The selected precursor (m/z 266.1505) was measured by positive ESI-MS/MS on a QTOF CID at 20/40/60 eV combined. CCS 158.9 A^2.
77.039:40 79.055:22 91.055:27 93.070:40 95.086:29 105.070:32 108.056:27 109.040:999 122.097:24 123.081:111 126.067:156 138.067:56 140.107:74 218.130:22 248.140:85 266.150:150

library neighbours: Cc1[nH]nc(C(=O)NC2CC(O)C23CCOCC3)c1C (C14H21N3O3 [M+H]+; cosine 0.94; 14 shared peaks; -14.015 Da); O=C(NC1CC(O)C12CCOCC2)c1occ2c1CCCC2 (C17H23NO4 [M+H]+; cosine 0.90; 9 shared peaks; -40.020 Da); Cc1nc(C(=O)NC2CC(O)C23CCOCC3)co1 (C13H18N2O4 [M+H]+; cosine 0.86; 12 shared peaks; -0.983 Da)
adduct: [M+H]+
neutral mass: 265.1426
candidate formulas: C13H19N3O3 (+2.2 ppm), C12H24ClNO3 (-4.7 ppm), C11H16FN7 (-7.2 ppm), C13H19F4N (-8.1 ppm); 10 CHNOPSFCl formulas within 10 ppm
formula: C13H19N3O3
name: N-[(1R,3R)-3-hydroxy-7-oxaspiro[3.5]nonan-1-yl]-4-methyl-1H-pyrazole-3-carboxamide
smiles: Cc1c[nH]nc1C(=O)NC1CC(O)C12CCOCC2
